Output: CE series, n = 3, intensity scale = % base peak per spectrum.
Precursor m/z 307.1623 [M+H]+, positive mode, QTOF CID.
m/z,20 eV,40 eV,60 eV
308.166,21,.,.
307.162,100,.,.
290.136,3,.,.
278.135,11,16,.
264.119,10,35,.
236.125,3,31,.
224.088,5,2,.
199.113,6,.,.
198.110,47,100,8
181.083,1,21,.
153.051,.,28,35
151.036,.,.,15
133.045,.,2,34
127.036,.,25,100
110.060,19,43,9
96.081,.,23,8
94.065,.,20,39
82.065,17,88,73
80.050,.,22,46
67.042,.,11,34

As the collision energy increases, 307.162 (C17H21F2N2O+) gives way to 127.036 (C7H5F2+) as the dominant ion.
{"fragments": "278.135 C16H18F2NO+, 264.119 C15H16F2NO+, 236.125 C14H16F2N+, 198.110 C11H14F2N+, 181.083 C11H11F2+, 153.051 C9H7F2+, 151.036 C9H5F2+, 133.045 C9H6F+", "formula": "C17H20F2N2O", "smiles": "O=C(C1C2CNCC21)N1CCC(c2cccc(F)c2F)CC1"}
